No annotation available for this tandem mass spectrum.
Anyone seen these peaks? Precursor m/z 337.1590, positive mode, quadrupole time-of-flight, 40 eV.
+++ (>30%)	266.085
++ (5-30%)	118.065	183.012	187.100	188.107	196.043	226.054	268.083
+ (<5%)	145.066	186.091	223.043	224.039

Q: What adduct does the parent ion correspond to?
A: [M+H]+
Q: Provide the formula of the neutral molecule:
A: C17H24N2O3S
Q: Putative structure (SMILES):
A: CN(CCN(C(=O)c1cccc(S(C)(=O)=O)c1)C1CC1)C1CC1
